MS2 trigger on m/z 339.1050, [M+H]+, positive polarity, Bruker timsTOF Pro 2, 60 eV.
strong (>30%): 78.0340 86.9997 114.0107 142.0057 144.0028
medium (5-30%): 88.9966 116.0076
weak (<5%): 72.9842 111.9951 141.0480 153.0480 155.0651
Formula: C15H19ClN4OS
Smiles: Cc1nc(N2CCN(C(=O)c3cc(Cl)cn3C)CC2)sc1C
